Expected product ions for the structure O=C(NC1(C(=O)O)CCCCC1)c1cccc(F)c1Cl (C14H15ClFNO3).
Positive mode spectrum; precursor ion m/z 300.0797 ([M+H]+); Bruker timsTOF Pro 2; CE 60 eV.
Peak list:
S above 30% of base peak at m/z 128.991 [C6H3ClF+], 156.989.
M 5-30% at m/z 108.984 [C6H2Cl+].
W below 5% at m/z 74.016, 93.014 [C6H2F+].
Ion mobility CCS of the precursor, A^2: 159.1
